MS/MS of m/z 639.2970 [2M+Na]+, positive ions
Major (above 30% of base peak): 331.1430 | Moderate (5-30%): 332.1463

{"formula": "C16H21FN2O3", "precursor_ion": "C32H42F2N4NaO6+", "fragments": "331.1430 C16H21FN2NaO3+", "instrument": "Bruker timsTOF Pro 2", "collision_energy": "20 eV", "ccs": "242.9"}
